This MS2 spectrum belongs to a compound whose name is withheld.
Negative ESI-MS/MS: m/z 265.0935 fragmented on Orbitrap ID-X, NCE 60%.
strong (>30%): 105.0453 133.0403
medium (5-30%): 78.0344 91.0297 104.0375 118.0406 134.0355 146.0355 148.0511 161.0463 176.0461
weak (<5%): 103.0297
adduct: [M-H]-
formula: C11H14N4O4
smiles: O=c1nc[nH]c2c(C3NC(CO)C(O)C3O)c[nH]c12
name: Forodesine
